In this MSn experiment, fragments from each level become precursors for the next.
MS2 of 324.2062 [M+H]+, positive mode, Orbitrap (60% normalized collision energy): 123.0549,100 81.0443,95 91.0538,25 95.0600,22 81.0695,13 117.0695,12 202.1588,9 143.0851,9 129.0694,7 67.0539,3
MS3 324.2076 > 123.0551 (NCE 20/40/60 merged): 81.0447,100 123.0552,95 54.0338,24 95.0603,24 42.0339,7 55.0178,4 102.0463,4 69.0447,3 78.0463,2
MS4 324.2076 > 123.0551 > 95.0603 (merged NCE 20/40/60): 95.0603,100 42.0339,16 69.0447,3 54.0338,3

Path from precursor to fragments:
C20H26N3O+ -(C14H19N)-> C6H7N2O+ -(CO)-> C5H7N2+
Deduce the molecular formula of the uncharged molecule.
C20H25N3O
Predicted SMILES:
O=C(CCc1ncc[nH]1)N1C2CCC1CC(Cc1ccccc1)C2
